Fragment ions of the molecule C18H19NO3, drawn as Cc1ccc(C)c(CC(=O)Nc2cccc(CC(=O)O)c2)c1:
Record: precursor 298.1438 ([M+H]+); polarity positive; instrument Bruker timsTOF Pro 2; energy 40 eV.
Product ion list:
Abundant: 117.0703 [C9H9+],119.0860 [C9H11+]
Less abundant: 91.0546 [C7H7+],106.0655 [C7H8N+],108.0811 [C7H10N+],115.0547 [C9H7+],145.0653 [C10H9O+]
Low abundance: 224.1432 [C16H18N+]
